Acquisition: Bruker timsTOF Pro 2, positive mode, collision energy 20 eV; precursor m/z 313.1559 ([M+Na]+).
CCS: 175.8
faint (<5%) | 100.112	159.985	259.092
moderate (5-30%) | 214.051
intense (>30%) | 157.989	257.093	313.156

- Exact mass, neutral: 290.1664
- Elemental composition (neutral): C13H26N2O3S
- Annotate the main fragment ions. 257.093 C9H18N2NaO3S+; 214.051 C7H13NNaO3S+; 157.989 C3H5NNaO3S+; 100.112 C6H14N+
- Which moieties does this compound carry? sulfone; urea
- Output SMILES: CC(C1CC1)N(C)C(=O)NCCS(=O)(=O)C(C)(C)C
